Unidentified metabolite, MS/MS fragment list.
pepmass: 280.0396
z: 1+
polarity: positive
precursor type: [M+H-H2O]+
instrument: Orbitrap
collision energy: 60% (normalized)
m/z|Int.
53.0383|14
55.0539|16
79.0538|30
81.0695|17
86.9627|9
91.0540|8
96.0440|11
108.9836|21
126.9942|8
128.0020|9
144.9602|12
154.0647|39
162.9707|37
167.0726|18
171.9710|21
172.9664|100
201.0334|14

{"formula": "C13H13Cl2N3O", "smiles": "OC1(Cc2cn(-c3ccc(Cl)c(Cl)c3)nn2)CCC1"}
